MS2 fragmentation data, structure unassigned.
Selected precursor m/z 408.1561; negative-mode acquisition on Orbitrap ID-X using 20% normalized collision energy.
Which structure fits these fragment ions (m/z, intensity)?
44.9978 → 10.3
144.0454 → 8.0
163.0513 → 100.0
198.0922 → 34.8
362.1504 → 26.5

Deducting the [M+HCOO]- adduct from the precursor gives 408.1561 - 44.9982 = 363.1579 Da.
32 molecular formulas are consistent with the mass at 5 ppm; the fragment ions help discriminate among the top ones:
C11H19F2N9O3 0.0 ppm, 100%
C19H23F2N3S -0.5 ppm, 100%
C21H21N3O3 -1.1 ppm, 100%
C16H22ClN7O +1.3 ppm, 100%
Rather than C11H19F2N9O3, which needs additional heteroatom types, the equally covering C21H21N3O3 is selected (-1.1 ppm, RDBE 13).
Fragment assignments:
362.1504 C21H20N3O3-, loss of formic acid from the adduct (CH2O2)
198.0922 C13H12NO-, loss of C9H10N2O4
163.0513 C8H7N2O2-, loss of C14H15NO3
144.0454 C9H6NO-, loss of C13H16N2O4
Substructure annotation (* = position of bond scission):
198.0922 *C=CC(C)(C)C1(*)Nc2ccccc2C1=O
163.0513 *CC1C(=O)N2CCC=C2C(=O)N1*
144.0454 *CC1(*)Nc2ccccc2C1=O
Identified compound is Austamide; C21H21N3O3; c1ccc2c(c1)NC1(CC3C(=O)N4CCC=C4C(=O)N3C=CC1(C)C)C2=O
Structural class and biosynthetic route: Alkaloids > Anthranilic acid alkaloids > Benzodiazepine alkaloids
Reported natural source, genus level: Aspergillus
